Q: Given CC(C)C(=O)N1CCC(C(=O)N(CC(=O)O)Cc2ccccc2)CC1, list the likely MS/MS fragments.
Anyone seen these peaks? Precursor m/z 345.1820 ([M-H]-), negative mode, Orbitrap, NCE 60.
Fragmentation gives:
41.998 : 273 "CNO-", 85.065 : 45 "C5H9O-", 86.061 : 1000 "C4H8NO-", 91.055 : 133 "C7H7-", 97.065 : 56 "C6H9O-", 112.076 : 82 "C6H10NO-", 126.092 : 38 "C7H12NO-", 131.037 : 79 "C8H5NO-", 146.061 : 61 "C9H8NO-", 154.123 : 61 "C9H16NO-", 164.071 : 124 "C9H10NO2-", 171.068 : 34 "C11H9NO-"
